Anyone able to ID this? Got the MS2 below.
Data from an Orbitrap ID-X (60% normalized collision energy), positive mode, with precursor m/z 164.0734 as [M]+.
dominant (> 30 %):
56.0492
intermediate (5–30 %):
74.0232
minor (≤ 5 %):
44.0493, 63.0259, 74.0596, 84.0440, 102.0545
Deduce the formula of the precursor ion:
C6H14NO2S+
Base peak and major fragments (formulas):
74.0232 C2H4NO2+, 56.0492 C3H6N+, 44.0493 C2H6N+
Which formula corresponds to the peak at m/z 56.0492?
C3H6N+
What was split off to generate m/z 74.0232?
C4H10S
Write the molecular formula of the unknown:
C6H14NO2S+
Name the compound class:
Carboxylic acids and derivatives / Amino acids, peptides, and analogues
State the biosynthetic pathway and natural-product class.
Amino acids and Peptides; Small peptides; Aminoacids
Substructures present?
carboxylic acid; primary amine
Predicted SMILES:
C(=O)(O)C(N)CC[S+](C)C
Identity:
S-Methyl-L-methionine
